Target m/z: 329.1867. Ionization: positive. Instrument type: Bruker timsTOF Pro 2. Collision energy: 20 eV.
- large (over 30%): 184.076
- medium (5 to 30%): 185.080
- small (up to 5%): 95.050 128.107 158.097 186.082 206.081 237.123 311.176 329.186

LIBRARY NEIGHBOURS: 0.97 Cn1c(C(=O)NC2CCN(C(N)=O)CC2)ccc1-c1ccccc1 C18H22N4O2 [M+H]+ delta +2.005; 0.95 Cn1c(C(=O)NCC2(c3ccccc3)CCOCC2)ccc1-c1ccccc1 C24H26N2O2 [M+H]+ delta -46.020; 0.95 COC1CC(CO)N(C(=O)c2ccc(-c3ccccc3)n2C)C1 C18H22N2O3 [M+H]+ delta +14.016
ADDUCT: [M+H]+
NEUTRAL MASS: 328.1787
FORMULA: C19H24N2O3
SMILES: Cn1c(C(=O)NCC(O)C2CCOCC2)ccc1-c1ccccc1
